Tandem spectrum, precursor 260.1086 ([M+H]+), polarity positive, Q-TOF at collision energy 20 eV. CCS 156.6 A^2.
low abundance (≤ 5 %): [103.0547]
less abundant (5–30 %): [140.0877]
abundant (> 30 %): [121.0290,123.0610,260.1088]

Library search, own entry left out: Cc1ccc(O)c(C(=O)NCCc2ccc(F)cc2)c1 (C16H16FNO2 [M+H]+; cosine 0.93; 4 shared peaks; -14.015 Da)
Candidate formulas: C7H16ClF2N5O (+0.7 ppm), C10H17F4NS (-1.8 ppm), C15H14FNO2 (+1.8 ppm), C8H11F2N7O (+7.8 ppm), C7H19ClFN5S (-7.9 ppm); 17 CHNOPSFCl formulas within 10 ppm
Chemical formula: C15H14FNO2
Resolved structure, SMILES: O=C(NCCc1ccc(F)cc1)c1ccccc1O
Molecule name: N-[2-(4-fluorophenyl)ethyl]-2-hydroxybenzamide
